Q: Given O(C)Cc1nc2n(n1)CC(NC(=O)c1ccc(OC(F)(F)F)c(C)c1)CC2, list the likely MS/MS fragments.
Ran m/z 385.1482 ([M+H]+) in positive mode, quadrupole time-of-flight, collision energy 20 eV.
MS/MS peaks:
Abundant:
134.072; 353.123 [C16H16F3N4O2+]; 385.148 [C17H20F3N4O3+]
Less abundant:
203.033 [C9H6F3O2+]
Low abundance:
325.117
CCS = 192.9
